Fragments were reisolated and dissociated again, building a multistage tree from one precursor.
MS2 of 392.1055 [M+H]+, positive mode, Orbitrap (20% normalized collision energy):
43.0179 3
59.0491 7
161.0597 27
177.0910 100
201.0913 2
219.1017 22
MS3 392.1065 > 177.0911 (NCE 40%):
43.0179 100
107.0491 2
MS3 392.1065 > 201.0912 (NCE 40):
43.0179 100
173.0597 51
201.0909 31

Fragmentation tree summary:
C20H20ClFNO4+ -(C9H7ClFNO2)-> C11H13O2+
C20H20ClFNO4+ -(C7H7ClFNO2)-> C13H13O2+
From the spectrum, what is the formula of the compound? C20H19ClFNO4. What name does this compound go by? Tonabersat. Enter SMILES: O=C(C)c1ccc2c(c1)C(NC(=O)c1ccc(F)c(Cl)c1)C(O)C(C)(C)O2.
